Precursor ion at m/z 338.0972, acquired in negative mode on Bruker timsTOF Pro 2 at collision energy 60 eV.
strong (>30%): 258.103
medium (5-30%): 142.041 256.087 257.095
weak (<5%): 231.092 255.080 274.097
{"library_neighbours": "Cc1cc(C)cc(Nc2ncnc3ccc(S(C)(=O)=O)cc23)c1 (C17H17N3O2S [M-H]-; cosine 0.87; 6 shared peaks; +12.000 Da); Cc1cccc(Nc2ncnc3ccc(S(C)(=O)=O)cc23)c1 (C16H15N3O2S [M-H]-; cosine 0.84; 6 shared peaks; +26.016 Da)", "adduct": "[M-H]-", "formula": "C18H17N3O2S", "precursor_ion": "C18H16N3O2S-", "groups": "sulfone, aniline nitrogen, benzene ring, pyrimidine", "smiles": "CS(=O)(=O)c1ccc2ncnc(Nc3ccc4c(c3)CCC4)c2c1"}
